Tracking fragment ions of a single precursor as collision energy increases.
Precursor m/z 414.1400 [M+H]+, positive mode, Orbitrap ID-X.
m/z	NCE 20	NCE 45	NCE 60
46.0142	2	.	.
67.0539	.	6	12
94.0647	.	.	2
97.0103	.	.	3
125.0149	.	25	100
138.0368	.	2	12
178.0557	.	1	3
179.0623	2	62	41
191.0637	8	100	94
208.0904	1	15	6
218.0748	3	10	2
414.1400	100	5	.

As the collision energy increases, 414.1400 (C22H25ClN3OS+) gives way to 125.0149 (C7H6Cl+) as the dominant ion.
fragments	208.0904 C10H14N3S+; 191.0637 C10H11N2S+; 179.0623 C11H12Cl+; 125.0149 C7H6Cl+; 67.0539 C5H7+
formula	C22H24ClN3OS
smiles	Cn1cc(-c2cccs2)nc1CCNC(=O)C1(c2ccc(Cl)cc2)CCCC1
